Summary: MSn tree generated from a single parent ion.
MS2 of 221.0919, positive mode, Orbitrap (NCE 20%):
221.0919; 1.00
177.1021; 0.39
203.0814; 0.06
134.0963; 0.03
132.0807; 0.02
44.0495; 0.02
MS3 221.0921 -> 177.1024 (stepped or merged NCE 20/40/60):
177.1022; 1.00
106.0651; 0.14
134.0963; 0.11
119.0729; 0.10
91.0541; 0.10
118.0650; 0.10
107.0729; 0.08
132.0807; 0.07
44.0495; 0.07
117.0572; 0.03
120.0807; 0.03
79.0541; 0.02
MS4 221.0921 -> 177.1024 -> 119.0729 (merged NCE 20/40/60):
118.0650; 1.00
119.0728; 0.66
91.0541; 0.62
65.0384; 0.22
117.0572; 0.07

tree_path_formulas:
C11H13N2O3+ -(CO2)-> C10H13N2O+ -(C2H4NO)-> C8H9N+
ADDUCT	[M+H]+
FORMULA	C11H12N2O3
SMILES	Cc1cc(C(=O)O)ccc1N1CCNC1=O
